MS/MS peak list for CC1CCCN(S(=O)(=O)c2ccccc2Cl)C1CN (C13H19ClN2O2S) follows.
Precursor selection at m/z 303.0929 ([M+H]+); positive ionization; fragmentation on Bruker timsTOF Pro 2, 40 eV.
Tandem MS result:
82.066 6 C5H8N+
83.086 5 C6H11+
95.087 5 C7H11+
96.082 7 C6H10N+
98.097 18 C6H12N+
110.097 10 C7H12N+
111.000 100
112.113 8 C7H14N+
139.007 24
158.968 4 C6H4ClOS+
174.962 93 C6H4ClO2S+
218.005 12 C8H9ClNO2S+
